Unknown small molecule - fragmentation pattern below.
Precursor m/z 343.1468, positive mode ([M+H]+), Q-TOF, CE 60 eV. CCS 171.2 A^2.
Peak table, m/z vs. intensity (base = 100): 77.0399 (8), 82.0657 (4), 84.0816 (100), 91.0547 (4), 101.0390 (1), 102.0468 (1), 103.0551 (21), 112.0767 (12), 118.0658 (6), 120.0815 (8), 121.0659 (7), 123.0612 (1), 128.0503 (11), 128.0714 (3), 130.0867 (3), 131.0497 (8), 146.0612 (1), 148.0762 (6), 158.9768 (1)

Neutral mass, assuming [M+H]+: 343.1468 - 1.0073 = 342.1395 Da.
formula_candidates=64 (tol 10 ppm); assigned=C16H20F2N2O4; error=+1.2 ppm; rdbe=7
My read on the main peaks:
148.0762 C9H10NO+, loss of C7H11F2NO3
131.0497 C9H7O+, loss of C7H14F2N2O3
128.0714 C6H10NO2+, loss of C10H11F2NO2
112.0767 C6H10NO+, loss of C10H11F2NO3
91.0547 C7H7+, loss of C9H14F2N2O4; benzyl/tropylium
84.0816 C5H10N+, loss of C11H11F2NO4; tetrahydropyridinium (piperidine type)
82.0657 C5H8N+, loss of C11H13F2NO4
Pretty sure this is O(c1ccccc1CCNC(=O)N1CCCC(C(=O)O)C1)C(F)F - formula checks out as C16H20F2N2O4.
